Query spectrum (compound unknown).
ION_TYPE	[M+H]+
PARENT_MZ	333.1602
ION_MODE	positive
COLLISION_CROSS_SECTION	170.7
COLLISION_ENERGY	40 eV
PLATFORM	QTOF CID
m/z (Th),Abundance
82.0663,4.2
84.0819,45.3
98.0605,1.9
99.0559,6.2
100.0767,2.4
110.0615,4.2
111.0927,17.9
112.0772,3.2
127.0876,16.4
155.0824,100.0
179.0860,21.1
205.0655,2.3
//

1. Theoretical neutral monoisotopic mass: 332.1518
2. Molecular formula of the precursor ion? C13H25N4O4S+
3. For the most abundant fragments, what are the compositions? 179.0860 C6H15N2O2S+, 155.0824 C7H11N2O2+, 127.0876 C6H11N2O+, 111.0927 C6H11N2+, 110.0615 C6H8NO+, 99.0559 C4H7N2O+, 84.0819 C5H10N+, 82.0663 C5H8N+
4. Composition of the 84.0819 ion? C5H10N+
5. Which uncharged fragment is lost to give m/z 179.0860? C7H10N2O2
6. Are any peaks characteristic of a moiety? 84.0819 = tetrahydropyridinium (piperidine type)
7. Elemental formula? C13H24N4O4S
8. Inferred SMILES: CS(=O)(=O)NC1CCN(C(=O)NC2CCCCNC2=O)CC1
